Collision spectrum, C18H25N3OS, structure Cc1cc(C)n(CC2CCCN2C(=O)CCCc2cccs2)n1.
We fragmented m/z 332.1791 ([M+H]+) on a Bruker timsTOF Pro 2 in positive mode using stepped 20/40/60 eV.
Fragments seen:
| m/z | rel. int. |
|---|---|
| 84.0815 | 191 |
| 97.0111 | 115 |
| 111.0269 | 26 |
| 125.0425 | 23 |
| 135.0270 | 29 |
| 138.0920 | 227 |
| 153.0374 | 33 |
| 180.1503 | 42 |
| 236.1116 | 999 |
| 332.1797 | 471 |
